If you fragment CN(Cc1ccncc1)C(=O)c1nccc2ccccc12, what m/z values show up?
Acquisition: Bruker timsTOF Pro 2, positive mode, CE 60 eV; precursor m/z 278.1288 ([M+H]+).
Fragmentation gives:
	80.0496 ... 31 "C5H6N+"
	101.0387 ... 2
	107.0606 ... 100 "C6H7N2+"
	122.0841 ... 3 "C7H10N2+"
	128.0496 ... 8 "C9H6N+"
CCS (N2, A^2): 170.5
